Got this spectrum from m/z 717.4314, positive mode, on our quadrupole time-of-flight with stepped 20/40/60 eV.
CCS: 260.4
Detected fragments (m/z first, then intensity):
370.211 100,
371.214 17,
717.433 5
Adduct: [2M+Na]+
Formula: C19H29N3O3
Fragments: 370.211 C19H29N3NaO3+
